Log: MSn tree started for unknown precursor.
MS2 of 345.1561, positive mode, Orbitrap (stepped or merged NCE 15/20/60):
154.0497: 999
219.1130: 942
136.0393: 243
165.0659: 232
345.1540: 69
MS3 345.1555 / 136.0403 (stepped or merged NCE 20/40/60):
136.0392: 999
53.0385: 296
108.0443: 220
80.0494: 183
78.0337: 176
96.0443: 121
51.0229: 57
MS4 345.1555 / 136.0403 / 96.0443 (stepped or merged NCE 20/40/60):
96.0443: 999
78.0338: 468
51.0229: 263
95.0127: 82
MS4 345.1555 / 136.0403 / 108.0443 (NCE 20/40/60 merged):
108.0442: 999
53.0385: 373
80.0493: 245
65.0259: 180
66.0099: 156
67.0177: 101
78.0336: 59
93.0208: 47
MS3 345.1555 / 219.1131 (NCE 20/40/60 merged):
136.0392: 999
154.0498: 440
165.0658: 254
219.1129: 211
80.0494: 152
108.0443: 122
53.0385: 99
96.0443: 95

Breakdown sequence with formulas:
C17H21N4O4+, minus C10H15N3O2 gives C7H6NO2+, minus C2O gives C5H6NO+
C17H21N4O4+, minus C10H15N3O2 gives C7H6NO2+, minus CO gives C6H6NO+
C17H21N4O4+, minus C5H6N2O2 gives C12H15N2O2+
Selected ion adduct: [M+H]+. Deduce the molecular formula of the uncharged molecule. C17H20N4O4. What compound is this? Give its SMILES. O=C(c1cccn(C)c1=O)N1CCCC(Oc2nccnc2OC)C1.
